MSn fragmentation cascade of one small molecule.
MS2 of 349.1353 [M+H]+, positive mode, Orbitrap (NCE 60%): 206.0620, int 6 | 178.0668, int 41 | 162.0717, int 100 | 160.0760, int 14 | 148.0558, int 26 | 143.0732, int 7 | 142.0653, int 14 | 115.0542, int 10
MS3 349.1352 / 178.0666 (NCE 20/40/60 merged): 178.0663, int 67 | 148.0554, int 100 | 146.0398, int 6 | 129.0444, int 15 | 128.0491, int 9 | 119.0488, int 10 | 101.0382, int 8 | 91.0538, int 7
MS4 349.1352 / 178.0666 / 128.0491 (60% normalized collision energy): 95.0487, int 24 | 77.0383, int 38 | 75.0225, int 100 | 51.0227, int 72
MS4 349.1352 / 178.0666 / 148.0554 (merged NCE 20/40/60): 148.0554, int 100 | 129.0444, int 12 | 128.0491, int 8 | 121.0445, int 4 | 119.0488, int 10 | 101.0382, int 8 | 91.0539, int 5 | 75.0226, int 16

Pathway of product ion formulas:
C21H18FN2O2+, minus C11H9NO gives C10H9FNO+, minus CH3FO gives C9H6N+
C21H18FN2O2+, minus C11H9NO gives C10H9FNO+, minus CH2O gives C9H7FN+
1. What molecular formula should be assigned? C21H17FN2O2
2. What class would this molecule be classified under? Organoheterocyclic compounds > Indoles and derivatives > Indolyl carboxylic acids and derivatives
3. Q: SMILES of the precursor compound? Cc1c(Cc2ccc3ccccc3n2)c2cc(F)ccc2n1CC(=O)O
